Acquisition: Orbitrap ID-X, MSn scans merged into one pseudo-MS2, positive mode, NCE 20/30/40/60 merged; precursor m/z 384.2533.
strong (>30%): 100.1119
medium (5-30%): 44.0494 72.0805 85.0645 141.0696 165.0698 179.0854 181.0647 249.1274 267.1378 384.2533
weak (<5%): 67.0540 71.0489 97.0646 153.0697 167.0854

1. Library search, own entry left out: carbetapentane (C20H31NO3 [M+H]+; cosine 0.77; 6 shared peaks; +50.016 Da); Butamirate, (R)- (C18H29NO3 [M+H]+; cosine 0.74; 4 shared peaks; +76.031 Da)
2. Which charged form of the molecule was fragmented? [M+H]+
3. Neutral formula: C24H33NO3
4. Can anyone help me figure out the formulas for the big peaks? 267.1378 C18H19O2+; 249.1274 C18H17O+; 179.0854 C14H11+; 141.0696 C11H9+; 100.1119 C6H14N+; 85.0645 C5H9O+; 72.0805 C4H10N+; 44.0494 C2H6N+
5. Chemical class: Benzenoids / Naphthalenes
6. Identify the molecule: nafronyl
7. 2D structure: CCN(CC)CCOC(=O)C(Cc1cccc2ccccc12)CC1CCCO1
